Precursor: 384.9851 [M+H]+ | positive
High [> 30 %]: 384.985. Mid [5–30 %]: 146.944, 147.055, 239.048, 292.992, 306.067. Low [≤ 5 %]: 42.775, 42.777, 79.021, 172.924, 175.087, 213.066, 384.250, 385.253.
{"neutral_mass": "383.9779", "formula": "C14H13BrN2O4S", "smiles": "O=C(Nc1cccc(N2CCCS2(=O)=O)c1)c1ccc(Br)o1", "instrument": "Orbitrap ID-X", "collision_energy": "NCE 20"}
